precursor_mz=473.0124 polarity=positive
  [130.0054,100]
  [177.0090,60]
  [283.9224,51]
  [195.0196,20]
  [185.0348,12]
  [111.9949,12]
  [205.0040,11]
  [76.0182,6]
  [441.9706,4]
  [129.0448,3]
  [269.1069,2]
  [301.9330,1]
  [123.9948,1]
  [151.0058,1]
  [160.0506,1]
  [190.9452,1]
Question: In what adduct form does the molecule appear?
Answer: [M+H]+
Question: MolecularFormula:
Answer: C19H14BrClN6O2
Question: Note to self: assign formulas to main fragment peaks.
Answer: 441.9706 C18H10BrClN5O2+; 283.9224 C9H4BrClN3O+; 185.0348 C10H5N2O2+; 129.0448 C8H5N2+; 111.9949 C5H3ClN+; 76.0182 C5H2N+
Question: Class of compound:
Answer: Anilides
Question: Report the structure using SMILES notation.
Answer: CNC(=O)c1cc(C#N)cc(C)c1NC(=O)c1cc(Br)nn1-c1ncccc1Cl
Question: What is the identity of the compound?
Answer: Cyantraniliprole
Question: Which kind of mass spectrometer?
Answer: Orbitrap ID-X, MSn scans merged into one pseudo-MS2
Question: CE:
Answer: NCE 15/20/40/60 merged
